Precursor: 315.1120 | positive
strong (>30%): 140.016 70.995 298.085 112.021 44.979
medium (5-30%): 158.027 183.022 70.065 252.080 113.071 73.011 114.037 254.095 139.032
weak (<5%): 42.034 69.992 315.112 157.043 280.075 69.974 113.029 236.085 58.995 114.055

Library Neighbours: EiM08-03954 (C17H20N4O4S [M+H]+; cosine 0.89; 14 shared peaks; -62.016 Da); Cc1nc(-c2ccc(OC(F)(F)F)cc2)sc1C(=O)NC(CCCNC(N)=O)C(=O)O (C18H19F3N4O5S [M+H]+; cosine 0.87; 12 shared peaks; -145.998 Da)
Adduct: [M+H]+
Formula: C12H18N4O4S
Smiles: Cc1nc(C)c(C(=O)NC(CCCNC(N)=O)C(=O)O)s1
Instrument: Orbitrap ID-X, MSn scans merged into one pseudo-MS2
Collision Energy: merged NCE 15/20/40/60
